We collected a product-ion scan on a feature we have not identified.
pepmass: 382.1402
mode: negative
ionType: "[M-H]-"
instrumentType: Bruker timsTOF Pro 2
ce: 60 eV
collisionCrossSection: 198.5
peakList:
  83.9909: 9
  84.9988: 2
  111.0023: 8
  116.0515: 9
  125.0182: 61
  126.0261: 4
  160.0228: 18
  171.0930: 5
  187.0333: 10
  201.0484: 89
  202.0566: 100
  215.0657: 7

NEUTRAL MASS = 383.1468
PRECURSOR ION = C21H21FN3OS-
FRAGMENTS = 202.0566 C11H10N2S-, 201.0484 C11H9N2S-, 125.0182 C5H5N2S-
FORMULA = C21H22FN3OS
RDBE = 12
GROUPS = amide, thioether, benzene ring, imidazole, aryl fluoride
SMILES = Cc1[nH]c(SCC(=O)NCCc2ccccc2F)nc1Cc1ccccc1
